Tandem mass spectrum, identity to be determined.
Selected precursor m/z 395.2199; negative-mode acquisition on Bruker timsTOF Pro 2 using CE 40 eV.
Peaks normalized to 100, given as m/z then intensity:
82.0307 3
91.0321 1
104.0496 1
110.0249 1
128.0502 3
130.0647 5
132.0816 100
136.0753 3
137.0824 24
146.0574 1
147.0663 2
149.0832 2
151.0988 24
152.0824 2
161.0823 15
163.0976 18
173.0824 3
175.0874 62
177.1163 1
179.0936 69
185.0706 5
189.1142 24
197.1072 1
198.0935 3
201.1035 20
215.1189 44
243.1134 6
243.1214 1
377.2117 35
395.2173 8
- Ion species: [M-H]-
- Exact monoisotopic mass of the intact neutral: 396.2274
- What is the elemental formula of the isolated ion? C21H27N6O2-
- Determine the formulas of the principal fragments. 377.2117 C21H25N6O-, 215.1189 C13H15N2O-, 179.0936 C8H11N4O-, 175.0874 C10H11N2O-, 132.0816 C9H10N-
- formula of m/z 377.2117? C21H25N6O-
- What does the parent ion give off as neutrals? H2O (water) to 377.2117
- Predicted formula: C21H28N6O2
- Note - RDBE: 11
- Which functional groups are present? amide, alcohol, pyridine, pyrrolidine, pyrimidine
- Canonical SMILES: CN(C)c1cc(N2CC(O)CC2CNC(=O)c2cncc3c2CCCC3)ncn1
